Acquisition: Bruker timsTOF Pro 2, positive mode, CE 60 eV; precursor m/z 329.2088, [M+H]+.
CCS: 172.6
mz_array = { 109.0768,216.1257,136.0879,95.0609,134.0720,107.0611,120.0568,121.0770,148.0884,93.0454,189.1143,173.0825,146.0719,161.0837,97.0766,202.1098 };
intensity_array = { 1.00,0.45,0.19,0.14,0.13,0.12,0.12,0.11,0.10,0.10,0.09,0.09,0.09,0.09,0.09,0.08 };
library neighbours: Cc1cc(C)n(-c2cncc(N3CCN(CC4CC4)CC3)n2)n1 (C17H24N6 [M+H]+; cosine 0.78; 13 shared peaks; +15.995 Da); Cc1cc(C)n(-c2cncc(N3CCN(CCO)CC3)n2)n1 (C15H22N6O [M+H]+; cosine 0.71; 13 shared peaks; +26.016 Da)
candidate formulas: C9H26ClFN10 (+0.2 ppm), C17H24N6O (+1.1 ppm), C9H28N8O3S (+3.1 ppm), C19H33ClS (+7.2 ppm), C17H29FN2OS (+9.3 ppm); 26 CHNOPSFCl formulas within 10 ppm
formula: C17H24N6O
smiles: Cc1cc(C)n(-c2cncc(N3CCN(C(=O)C(C)C)CC3)n2)n1
name: 1-{4-[6-(3,5-dimethyl-1H-pyrazol-1-yl)pyrazin-2-yl]piperazin-1-yl}-2-methylpropan-1-one
